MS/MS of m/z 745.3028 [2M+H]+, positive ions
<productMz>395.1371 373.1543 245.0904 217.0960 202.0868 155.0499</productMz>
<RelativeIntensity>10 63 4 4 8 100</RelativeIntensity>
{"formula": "C23H20N2O3", "fragments": "373.1543 C23H21N2O3+; 245.0904 C13H13N2O3+; 217.0960 C12H13N2O2+; 202.0868 C12H12NO2+; 155.0499 C11H7O+", "rdbe": "15", "smiles": "O=C(c1cccc2ccccc12)N1CCc2c(cccc2N2CCOC2=O)C1", "instrument": "Bruker timsTOF Pro 2", "collision_energy": "60 eV", "ccs": "267.6"}
